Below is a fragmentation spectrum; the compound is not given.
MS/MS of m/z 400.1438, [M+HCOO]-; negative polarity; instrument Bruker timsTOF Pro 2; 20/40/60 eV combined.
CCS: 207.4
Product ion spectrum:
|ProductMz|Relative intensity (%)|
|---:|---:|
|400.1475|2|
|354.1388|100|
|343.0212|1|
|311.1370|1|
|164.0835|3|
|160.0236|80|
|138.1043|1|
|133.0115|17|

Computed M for [M+HCOO]-: 400.1438 - 44.9982 = 355.1456
Searched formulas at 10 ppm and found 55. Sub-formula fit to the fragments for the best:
C15H19F2N5O3 0.0 ppm, 99%
C18H21N5OS -3.1 ppm, 99%
C13H16F3N9 -7.0 ppm, 99%
Coverage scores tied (C18H21N5OS, C13H16F3N9); formula set to C18H21N5OS (-3.1 ppm, RDBE 11).
Main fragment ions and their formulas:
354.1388 C18H20N5OS-, loss of formic acid from the adduct (CH2O2)
160.0236 C9H6NS-, loss of C10H16N4O3
Substructures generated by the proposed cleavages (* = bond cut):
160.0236 *c1nc(-c2ccccc2)cs1
Answer: C18H21N5OS, Cc1c(C(C)NC(=O)NCc2nc(-c3ccccc3)cs2)cnn1C
